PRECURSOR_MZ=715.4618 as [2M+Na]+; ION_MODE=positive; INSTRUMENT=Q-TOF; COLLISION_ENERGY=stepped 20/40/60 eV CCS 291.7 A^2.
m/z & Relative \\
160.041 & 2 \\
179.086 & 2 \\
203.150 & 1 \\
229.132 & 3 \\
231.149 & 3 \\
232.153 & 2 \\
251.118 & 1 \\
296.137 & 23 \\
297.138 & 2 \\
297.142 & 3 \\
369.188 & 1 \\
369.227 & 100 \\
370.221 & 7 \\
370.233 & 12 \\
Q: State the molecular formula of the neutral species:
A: C19H30N4O2
Q: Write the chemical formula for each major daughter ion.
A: 369.227 C19H30N4NaO2+; 296.137 C15H19N3NaO2+
Q: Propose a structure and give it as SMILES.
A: c1cccc(N2CCCCCC2)c1NCC(=O)NC(=O)NCC(C)C
